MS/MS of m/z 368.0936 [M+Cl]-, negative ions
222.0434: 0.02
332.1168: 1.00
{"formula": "C17H20ClN3O2", "fragments": "332.1168 C17H19ClN3O2-", "groups": "amide; tertiary amine; nitrile; benzene ring; aryl chloride", "smiles": "N#Cc1ccc(NC(=O)CCN2CCOCC3(CC3)C2)cc1Cl", "instrument": "Bruker timsTOF Pro 2", "collision_energy": "20 eV", "ccs": "271.2"}
